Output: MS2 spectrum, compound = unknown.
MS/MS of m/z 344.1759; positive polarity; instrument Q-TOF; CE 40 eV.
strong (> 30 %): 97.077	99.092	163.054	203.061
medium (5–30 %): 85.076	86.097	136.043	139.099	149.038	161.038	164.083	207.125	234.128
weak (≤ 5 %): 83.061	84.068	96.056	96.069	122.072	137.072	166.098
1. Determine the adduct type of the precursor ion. [M+H]+
2. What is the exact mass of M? 343.1678
3. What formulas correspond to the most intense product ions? 234.128 C9H20N3O2S+; 207.125 C10H15N4O+; 164.083 C8H10N3O+; 139.099 C6H11N4+; 99.092 C5H11N2+; 97.077 C5H9N2+; 86.097 C5H12N+; 85.076 C4H9N2+
4. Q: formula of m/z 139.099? C6H11N4+
5. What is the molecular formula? C14H25N5O3S
6. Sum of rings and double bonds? 5
7. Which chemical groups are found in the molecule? tertiary amine, sulfonamide, piperazine
8. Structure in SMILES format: CCN(CC)S(=O)(=O)N1CCN(Cc2noc(C3CC3)n2)CC1
